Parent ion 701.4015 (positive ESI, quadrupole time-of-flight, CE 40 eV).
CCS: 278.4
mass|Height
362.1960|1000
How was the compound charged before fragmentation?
[2M+Na]+
Q: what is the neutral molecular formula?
C19H25N5O
Any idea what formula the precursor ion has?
C38H50N10NaO2+
Give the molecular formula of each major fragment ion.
362.1960 C19H25N5NaO+
